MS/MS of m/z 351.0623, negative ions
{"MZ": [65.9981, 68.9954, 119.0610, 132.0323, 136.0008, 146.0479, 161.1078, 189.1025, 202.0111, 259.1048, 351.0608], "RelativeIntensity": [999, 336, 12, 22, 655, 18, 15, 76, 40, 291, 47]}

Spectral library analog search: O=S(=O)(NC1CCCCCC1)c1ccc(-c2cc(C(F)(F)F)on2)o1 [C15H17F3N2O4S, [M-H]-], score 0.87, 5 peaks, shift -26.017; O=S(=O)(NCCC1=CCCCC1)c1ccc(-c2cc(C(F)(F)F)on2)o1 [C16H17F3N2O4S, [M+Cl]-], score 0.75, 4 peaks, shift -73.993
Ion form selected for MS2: [M-H]-
Formula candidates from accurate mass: C16H12ClF3N4 (-1.9 ppm), C27H9F (+2.1 ppm), C13H15F3N2O4S (-2.5 ppm), C15H19ClF2O3S (-4.5 ppm); 67 CHNOPSFCl formulas within 5 ppm
From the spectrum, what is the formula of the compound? C13H15F3N2O4S
Product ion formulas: 136.0008 C4HF3NO-, 68.9954 CF3-, 65.9981 C3NO-
Which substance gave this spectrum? N-(3-METHYLBUTYL)-5-[5-(TRIFLUOROMETHYL)-1,2-OXAZOL-3-YL]FURAN-2-SULFONAMIDE
SMILES: c1c(-c2ccc(S(=O)(=O)NCCC(C)C)o2)noc1C(F)(F)F
Which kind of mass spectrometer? Orbitrap ID-X, MSn scans merged into one pseudo-MS2
CE: NCE 20/30/40/60 merged
